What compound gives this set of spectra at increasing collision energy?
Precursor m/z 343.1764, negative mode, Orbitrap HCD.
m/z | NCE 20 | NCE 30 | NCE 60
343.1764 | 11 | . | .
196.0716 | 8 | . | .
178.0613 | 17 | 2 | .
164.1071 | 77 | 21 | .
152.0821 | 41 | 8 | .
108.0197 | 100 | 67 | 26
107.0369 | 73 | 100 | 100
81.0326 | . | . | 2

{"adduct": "[M-H]-", "formula": "C18H24N4O3", "smiles": "CCCCOc1ccc(NC(=O)Nc2cnn(C3CCOC3)c2)cc1"}
